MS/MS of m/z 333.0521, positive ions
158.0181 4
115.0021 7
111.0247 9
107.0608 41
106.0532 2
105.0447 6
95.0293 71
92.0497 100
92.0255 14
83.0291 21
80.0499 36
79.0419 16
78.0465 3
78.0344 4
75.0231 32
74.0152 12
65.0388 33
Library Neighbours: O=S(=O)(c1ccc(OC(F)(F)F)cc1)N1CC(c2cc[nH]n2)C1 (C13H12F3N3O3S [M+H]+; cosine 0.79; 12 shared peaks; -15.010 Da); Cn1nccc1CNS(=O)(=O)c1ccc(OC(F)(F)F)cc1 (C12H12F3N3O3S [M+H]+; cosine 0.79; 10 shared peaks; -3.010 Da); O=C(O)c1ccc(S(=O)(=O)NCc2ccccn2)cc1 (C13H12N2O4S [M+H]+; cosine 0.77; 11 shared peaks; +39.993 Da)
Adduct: [M+H]+
Formula: C13H11F3N2O3S
Fragments: 107.0608 C6H7N2+; 92.0497 C6H6N+; 92.0255 C6H4O+; 80.0499 C5H6N+; 79.0419 C5H5N+; 75.0231 C6H3+; 74.0152 C6H2+; 65.0388 C5H5+
Rdbe: 8
Smiles: C(F)(F)(F)Oc1ccccc1S(=O)(=O)NCc1ccccn1
Instrument: Bruker timsTOF Pro 2
Collision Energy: 60 eV
Ccs: 163.3
